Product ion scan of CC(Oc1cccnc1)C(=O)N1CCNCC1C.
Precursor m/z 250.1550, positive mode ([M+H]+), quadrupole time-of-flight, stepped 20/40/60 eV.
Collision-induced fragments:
strong (>30%): 96.0448 [C5H6NO+] 99.0920 [C5H11N2+] 250.1552 [C13H20N3O2+]
medium (5-30%): 70.0654 [C4H8N+] 84.0682 [C4H8N2+] 84.0807 [C5H10N+] 98.0839 [C5H10N2+] 112.0995 [C6H12N2+] 127.1234 [C7H15N2+] 155.1182 [C8H15N2O+]
weak (<5%): 83.0603 [C4H7N2+] 101.1078 [C5H13N2+]
